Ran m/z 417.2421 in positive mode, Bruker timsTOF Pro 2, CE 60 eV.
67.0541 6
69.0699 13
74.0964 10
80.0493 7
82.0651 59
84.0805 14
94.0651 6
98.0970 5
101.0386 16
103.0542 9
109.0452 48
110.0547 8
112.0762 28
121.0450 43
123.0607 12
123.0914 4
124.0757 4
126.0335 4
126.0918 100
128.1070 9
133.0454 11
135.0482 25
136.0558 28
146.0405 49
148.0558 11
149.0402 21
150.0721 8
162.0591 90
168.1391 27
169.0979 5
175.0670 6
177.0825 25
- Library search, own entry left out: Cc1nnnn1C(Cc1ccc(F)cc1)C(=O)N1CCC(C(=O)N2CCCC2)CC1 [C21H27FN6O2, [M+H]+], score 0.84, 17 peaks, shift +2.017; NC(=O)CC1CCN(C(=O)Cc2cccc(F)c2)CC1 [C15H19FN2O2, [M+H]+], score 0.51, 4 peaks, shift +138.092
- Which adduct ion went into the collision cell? [M+H]+
- Predicted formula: C21H29FN6O2
- Formula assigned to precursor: C21H30FN6O2+
- Any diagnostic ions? 109.0452 = fluorobenzyl, 84.0805 = tetrahydropyridinium (piperidine type)
- Predicted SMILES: Cc1nnnn1C(Cc1ccc(F)cc1)C(=O)N1CCC(C(=O)N(C)C(C)C)CC1
